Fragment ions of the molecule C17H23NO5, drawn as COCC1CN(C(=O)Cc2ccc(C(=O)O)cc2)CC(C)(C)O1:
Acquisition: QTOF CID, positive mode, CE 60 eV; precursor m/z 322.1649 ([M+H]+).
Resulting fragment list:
strong (>30%): 107.050 [C7H7O+] 135.045 [C8H7O2+]
medium (5-30%): 77.039 [C6H5+] 84.081 [C5H10N+]
weak (<5%): 79.055 [C6H7+]
